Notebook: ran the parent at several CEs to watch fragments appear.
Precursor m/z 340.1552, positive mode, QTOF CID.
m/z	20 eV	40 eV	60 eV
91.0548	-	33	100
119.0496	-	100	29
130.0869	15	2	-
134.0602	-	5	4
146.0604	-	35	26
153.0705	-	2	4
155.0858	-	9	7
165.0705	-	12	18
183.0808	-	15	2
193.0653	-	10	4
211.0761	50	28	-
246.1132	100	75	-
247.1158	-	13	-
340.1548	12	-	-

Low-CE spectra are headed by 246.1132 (C14H16NO3+); high-CE spectra are headed by 91.0548 (C7H7+).
So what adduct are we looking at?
[M+H]+
Anyone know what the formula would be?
C20H21NO4
Structure, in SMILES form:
O=C(O)C1CCCN(C(=O)c2ccccc2COc2ccccc2)C1
